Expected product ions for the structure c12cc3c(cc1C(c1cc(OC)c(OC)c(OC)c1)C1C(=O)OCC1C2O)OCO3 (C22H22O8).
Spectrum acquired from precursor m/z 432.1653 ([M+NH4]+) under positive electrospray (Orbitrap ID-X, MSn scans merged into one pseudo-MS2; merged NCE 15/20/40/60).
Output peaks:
65.039|15 [C5H5+] 77.039|10 [C6H5+] 91.054|37 [C7H7+] 95.049|9 [C6H7O+] 107.085|21 [C8H11+] 115.054|19 [C9H7+] 117.070|12 119.085|100 135.080|12 [C9H11O+] 145.065|14 [C10H9O+] 229.050|16 [C13H9O4+] 247.060|14 [C13H11O5+]
